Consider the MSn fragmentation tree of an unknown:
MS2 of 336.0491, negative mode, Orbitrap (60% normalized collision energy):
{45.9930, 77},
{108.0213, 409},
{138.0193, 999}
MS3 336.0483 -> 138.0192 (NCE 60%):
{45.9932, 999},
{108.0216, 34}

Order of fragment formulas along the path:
C12H15ClNO8- -(C6H11ClO5)-> C6H4NO3-
adduct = [M+Cl]-
formula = C12H15NO8
smiles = O(c1ccccc1[N+](=O)[O-])C1OC(CO)C(O)C(O)C1O
